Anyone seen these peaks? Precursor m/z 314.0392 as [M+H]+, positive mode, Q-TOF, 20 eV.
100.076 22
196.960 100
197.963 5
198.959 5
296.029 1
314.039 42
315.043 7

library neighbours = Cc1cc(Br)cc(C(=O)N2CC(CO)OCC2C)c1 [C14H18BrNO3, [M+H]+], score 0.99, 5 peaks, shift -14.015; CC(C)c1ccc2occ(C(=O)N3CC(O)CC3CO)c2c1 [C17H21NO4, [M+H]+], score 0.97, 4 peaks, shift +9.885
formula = C13H16BrNO3
smiles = Cc1ccc(Br)c(C(=O)N2CC(O)CC2CO)c1
